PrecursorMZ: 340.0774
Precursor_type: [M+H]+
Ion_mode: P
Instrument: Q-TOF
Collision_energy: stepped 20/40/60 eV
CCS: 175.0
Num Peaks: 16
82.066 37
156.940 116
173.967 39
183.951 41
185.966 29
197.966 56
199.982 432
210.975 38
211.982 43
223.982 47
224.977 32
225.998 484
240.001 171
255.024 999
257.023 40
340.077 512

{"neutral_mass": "339.0695", "precursor_ion": "C13H19BrN5O+", "formula": "C13H18BrN5O", "smiles": "O=C(CN1CCN(c2ncc(Br)cn2)CC1)NC1CC1"}
